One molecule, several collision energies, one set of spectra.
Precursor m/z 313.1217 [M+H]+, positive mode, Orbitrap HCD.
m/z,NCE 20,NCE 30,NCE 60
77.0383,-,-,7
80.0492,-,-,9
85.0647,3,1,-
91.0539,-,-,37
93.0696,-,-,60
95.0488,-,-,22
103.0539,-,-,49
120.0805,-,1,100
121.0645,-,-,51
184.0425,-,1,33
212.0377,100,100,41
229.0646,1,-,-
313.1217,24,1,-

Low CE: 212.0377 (C9H10NO3S+) most intense. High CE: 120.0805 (C8H10N+) most intense.
Fragments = 212.0377 C9H10NO3S+; 184.0425 C8H10NO2S+; 120.0805 C8H10N+; 103.0539 C8H7+; 95.0488 C6H7O+
Formula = C14H20N2O4S
Smiles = Cc1cc(S(N)(=O)=O)cc(C(=O)NCC2CCCO2)c1C
